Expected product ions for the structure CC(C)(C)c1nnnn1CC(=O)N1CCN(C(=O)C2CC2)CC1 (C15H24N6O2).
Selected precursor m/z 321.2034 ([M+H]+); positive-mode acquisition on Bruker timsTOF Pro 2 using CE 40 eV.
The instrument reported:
strong (>30%): 85.077 [C4H9N2+] 111.092 [C6H11N2+] 113.072 [C5H9N2O+] 138.092 [C8H12NO+]
medium (5-30%): 69.034 [C4H5O+] 99.092 [C5H11N2+] 114.103 124.088 [C6H10N3+] 141.114 [C6H13N4+] 142.098 167.119 [C9H15N2O+] 179.118 [C10H15N2O+]
